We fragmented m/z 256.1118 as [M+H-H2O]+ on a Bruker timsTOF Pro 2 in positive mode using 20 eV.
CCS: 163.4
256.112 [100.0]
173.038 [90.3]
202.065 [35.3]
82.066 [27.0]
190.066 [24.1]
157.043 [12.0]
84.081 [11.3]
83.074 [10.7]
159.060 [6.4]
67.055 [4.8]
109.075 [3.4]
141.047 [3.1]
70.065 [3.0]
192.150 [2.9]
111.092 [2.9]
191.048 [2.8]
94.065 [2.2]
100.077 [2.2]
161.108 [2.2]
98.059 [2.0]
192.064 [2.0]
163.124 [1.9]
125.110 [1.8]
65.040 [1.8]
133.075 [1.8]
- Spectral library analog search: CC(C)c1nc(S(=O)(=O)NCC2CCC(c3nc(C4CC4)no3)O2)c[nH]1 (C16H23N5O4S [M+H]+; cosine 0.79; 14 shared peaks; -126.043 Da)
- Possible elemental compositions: C11H19N3O3S (+1.4 ppm), C16H16FNO2 (-5.2 ppm), C11H22ClF2NS (+7.8 ppm); 25 CHNOPSFCl formulas within 10 ppm
- Assigned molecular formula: C11H19N3O3S
- Parent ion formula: C11H18N3O2S+
- What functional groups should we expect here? alcohol, sulfonamide, imidazole
- Structure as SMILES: CC(C)c1nc(S(=O)(=O)NCC(O)C2CC2)c[nH]1
